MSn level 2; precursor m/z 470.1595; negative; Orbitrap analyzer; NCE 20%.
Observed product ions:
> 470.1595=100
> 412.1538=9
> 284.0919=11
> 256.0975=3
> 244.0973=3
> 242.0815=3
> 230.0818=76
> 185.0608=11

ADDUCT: [M-H]-
FORMULA: C28H25NO6
SMILES: CC(C)C(=O)c1cn(CC(=O)COc2ccc(Oc3ccccc3)cc2)c2ccc(C(=O)O)cc12
